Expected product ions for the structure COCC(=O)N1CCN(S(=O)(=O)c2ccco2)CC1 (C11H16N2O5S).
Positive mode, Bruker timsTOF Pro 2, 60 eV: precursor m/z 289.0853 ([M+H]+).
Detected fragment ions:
**5–30 %** 130.9809 [C4H3O3S+] 114.0552 [C5H8NO2+] 99.0903 [C5H11N2+] 86.0612 [C4H8NO+] 85.0771 [C4H9N2+] 82.0538 [C4H6N2+] 72.0438 [C3H6NO+] 68.0511 [C4H6N+]
**> 30 %** 97.0762 [C5H9N2+] 83.0620 [C4H7N2+] 81.0338 [C5H5O+] 70.0663 [C4H8N+]
Ion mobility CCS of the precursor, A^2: 158.1
